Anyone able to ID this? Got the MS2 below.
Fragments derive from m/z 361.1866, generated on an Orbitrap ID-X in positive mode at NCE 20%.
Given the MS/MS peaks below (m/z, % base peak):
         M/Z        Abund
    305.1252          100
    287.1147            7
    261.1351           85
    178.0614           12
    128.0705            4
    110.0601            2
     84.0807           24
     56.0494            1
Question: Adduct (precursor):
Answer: [M+H]+
Question: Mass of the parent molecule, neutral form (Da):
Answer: 360.1798
Question: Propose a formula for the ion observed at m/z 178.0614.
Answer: C8H8N3O2+
Question: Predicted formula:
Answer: C18H24N4O4
Question: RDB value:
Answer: 9
Question: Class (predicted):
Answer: Piperidinecarboxylic acids and derivatives
Question: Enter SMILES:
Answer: CC(C)(C)OC(=O)N1CCC(OCc2nc(-c3ccncc3)no2)CC1
